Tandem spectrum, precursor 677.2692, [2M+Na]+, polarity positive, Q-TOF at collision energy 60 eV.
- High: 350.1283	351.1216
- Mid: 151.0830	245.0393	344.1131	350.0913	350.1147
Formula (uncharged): C15H19F2N3O3
